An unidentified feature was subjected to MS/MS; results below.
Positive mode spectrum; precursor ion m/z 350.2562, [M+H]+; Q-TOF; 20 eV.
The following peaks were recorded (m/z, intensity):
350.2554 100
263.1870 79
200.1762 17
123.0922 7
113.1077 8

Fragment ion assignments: 263.1870 C14H23N4O+; 200.1762 C10H22N3O+; 123.0922 C7H11N2+; 113.1077 C6H13N2+
Note: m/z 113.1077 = C6H13N2+
Precursor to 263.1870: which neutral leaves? C4H9NO
From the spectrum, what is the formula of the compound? C18H31N5O2
What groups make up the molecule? amide; tertiary amine; piperazine; pyrazole
Resolved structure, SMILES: Cc1n[nH]c(C)c1C(C)C(=O)N1CCN(C(C)C(=O)NC(C)C)CC1
Putative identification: 2-{4-[2-(3,5-dimethyl-1H-pyrazol-4-yl)propanoyl]piperazin-1-yl}-N-(propan-2-yl)propanamide
